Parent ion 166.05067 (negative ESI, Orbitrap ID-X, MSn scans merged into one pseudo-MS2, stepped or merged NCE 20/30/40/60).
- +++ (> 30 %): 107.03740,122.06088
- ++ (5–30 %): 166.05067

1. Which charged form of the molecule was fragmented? [M-H]-
2. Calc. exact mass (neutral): 167.0582
3. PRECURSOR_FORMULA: C8H8NO3-
4. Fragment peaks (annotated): 122.06088 C7H8NO-; 107.03740 C6H5NO-
5. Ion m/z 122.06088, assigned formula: C7H8NO-
6. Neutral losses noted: CO2 (carbon dioxide) to 122.06088
7. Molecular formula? C8H9NO3
8. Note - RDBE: 5
9. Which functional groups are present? carboxylic acid, pyridine
10. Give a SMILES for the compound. CCc1c[nH]c(=O)c(C(=O)O)c1
